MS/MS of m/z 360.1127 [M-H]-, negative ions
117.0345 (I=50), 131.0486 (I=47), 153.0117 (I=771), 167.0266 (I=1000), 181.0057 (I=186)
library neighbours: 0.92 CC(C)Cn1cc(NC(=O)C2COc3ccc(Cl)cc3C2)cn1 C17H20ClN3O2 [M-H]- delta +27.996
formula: C18H20ClN3O3
precursor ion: C18H19ClN3O3-
fragments: 181.0057 C9H6ClO2-, 167.0266 C9H8ClO-, 153.0117 C8H6ClO-, 131.0486 C9H7O-, 117.0345 C8H5O-
rdbe: 10
groups: amide, benzene ring, pyrazole, aryl chloride
smiles: C1(Cn2cc(NC(=O)C3COc4ccc(Cl)cc4C3)cn2)CCCO1
instrument: Bruker timsTOF Pro 2
collision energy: 60 eV
ccs: 194.0
